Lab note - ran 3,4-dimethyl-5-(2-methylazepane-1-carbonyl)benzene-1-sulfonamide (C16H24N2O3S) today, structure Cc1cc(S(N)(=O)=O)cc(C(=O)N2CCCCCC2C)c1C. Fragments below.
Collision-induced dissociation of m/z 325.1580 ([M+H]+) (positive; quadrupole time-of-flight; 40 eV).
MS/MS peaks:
m/z RelativeIntensity
93.071 0.03
103.055 0.03
105.071 0.04
119.086 0.03
120.082 0.11
121.066 0.04
133.065 0.08
140.108 0.04
148.077 0.07
160.076 0.02
173.022 0.03
174.092 0.03
184.043 0.12
212.039 1.00
229.147 0.08
244.171 0.08
256.096 0.02
260.166 0.03
